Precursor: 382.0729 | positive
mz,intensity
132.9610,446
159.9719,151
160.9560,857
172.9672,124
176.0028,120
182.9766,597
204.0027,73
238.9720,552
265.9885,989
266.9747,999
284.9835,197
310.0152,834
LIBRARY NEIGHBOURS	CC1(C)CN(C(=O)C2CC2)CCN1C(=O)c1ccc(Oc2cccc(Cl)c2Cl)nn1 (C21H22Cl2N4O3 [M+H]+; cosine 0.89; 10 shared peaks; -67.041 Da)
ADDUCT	[M+H]+
NEUTRAL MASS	381.0647
CANDIDATE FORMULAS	C12H10F2N9O2P (-1.8 ppm), C17H17Cl2N3O3 (+2.4 ppm), C11H19Cl2F2N3O5 (-3.6 ppm), C14H21Cl2N3O3S (-6.4 ppm); 160 CHNOPSFCl formulas within 10 ppm
FORMULA	C17H17Cl2N3O3
PRECURSOR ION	C17H18Cl2N3O3+
FRAGMENTS	310.0152 C13H10Cl2N3O2+, 265.9885 C11H6Cl2N3O+, 160.9560 C6H3Cl2O+
SMILES	CCC1COCCN1C(=O)c1ccc(Oc2cccc(Cl)c2Cl)nn1
NAME	4-[6-(2,3-dichlorophenoxy)pyridazine-3-carbonyl]-3-ethylmorpholine
INSTRUMENT	Bruker timsTOF Pro 2
COLLISION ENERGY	40 eV
CCS	189.8
